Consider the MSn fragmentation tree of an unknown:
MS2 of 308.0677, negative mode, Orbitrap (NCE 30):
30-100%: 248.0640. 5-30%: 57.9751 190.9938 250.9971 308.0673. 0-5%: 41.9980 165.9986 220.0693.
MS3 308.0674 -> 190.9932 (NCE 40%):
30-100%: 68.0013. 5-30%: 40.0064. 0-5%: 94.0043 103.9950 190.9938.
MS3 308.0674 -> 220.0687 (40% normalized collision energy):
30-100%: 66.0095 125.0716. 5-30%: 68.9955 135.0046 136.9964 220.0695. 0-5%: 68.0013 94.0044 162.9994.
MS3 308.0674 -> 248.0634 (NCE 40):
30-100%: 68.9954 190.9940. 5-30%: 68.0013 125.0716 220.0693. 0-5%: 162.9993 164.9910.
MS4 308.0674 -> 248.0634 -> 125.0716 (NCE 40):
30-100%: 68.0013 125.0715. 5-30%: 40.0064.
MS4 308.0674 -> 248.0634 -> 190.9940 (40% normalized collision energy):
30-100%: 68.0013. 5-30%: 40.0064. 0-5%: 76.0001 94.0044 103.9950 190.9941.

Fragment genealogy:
C11H13F3N3O2S- -(FH5O2S)-> C11H8F2N3-
C11H13F3N3O2S- -(C2H4S)-> C9H9F3N3O2- -(C4H9)-> C5F3N3O2-
Ion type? [M-H]-
Molecular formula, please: C11H14F3N3O2S
In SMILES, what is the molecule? CC(C)(C)C(=O)NC1(C(F)(F)F)N=C2SCCN2C1=O
Compound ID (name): 2,2-dimethyl-N-[5-oxo-6-(trifluoromethyl)-2,3,5,6-tetrahydroimidazo[2,1-b][1,3]thiazol-6-yl]propanamide
